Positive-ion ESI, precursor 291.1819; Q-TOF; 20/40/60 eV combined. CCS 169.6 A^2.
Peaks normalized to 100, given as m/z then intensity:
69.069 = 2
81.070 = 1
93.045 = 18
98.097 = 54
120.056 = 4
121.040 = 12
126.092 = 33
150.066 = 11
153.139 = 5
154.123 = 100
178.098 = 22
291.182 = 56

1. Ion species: [M+H]+
2. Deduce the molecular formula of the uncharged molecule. C15H22N4O2
3. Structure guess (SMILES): Cc1cnc(C(=O)NCCCN2CCCCCC2=O)cn1
